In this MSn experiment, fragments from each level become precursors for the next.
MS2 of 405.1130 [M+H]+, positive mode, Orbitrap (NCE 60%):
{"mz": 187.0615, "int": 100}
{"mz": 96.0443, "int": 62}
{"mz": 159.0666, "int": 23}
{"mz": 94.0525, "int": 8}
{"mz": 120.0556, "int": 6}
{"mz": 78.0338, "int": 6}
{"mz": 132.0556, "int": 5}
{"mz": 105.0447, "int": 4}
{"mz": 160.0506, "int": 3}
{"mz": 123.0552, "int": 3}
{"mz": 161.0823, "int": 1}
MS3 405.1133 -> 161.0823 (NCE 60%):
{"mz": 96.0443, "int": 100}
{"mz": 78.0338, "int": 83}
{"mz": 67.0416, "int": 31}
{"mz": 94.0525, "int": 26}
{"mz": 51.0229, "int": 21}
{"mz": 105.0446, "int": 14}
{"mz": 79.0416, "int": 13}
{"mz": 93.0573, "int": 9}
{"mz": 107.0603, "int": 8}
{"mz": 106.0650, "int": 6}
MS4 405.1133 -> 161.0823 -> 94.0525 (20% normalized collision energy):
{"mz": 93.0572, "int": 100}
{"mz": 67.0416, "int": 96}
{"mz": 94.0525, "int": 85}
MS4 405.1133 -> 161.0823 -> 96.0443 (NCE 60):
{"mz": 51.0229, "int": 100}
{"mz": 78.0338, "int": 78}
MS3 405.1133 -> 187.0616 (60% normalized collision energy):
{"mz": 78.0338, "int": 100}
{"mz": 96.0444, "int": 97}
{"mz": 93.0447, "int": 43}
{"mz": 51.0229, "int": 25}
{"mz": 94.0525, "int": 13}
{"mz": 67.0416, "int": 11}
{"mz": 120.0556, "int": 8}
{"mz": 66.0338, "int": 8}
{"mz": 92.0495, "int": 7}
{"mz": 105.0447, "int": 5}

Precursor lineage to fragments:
C20H17N6O2S+ -(C12H8N2O2S)-> C8H9N4+
C20H17N6O2S+ -(C11H10N2OS)-> C9H7N4O+
FORMULA: C20H16N6O2S
SMILES: c1(NC(=O)c2cnn(-c3ccccn3)c2N)cccc(NC(=O)c2cccs2)c1
